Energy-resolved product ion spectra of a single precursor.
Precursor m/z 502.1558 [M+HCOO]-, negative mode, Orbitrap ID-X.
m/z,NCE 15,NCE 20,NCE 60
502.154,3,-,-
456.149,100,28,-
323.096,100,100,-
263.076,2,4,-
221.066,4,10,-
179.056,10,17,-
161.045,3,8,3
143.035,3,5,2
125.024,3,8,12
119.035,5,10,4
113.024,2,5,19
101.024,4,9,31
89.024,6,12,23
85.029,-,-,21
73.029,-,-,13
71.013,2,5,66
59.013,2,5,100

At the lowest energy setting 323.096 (C12H19O10-) is the base peak; at the highest, 59.013 (C2H3O2-) is.
fragments: 456.149 C20H26NO11-, 323.096 C12H19O10-, 179.056 C6H11O6-, 125.024 C6H5O3-, 113.024 C5H5O3-, 101.024 C4H5O3-, 89.024 C3H5O3-, 85.029 C4H5O2-
formula: C20H27NO11
np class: Amino acids and Peptides > Amino acid glycosides > Cyanogenic glycosides
smiles: N#CC(OC1OC(COC2OC(CO)C(O)C(O)C2O)C(O)C(O)C1O)c1ccccc1
